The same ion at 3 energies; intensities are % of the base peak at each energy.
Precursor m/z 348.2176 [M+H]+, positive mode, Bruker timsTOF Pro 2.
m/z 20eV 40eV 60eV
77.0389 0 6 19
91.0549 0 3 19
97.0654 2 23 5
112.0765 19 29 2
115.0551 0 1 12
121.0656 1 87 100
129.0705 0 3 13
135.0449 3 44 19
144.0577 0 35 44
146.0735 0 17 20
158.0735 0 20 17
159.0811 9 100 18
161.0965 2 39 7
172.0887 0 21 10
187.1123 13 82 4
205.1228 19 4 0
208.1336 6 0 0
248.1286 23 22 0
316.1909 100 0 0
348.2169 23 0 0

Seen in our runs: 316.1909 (C19H26NO3+) tops the low-energy scan, 121.0656 (C8H9O+) tops the high-energy scan.
- Candidate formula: C20H29NO4
- Identify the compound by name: 2-(1-methoxycyclobutyl)-N-{[4-(4-methoxyphenyl)oxan-4-yl]methyl}acetamide
- SMILES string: COc1ccc(C2(CNC(=O)CC3(OC)CCC3)CCOCC2)cc1
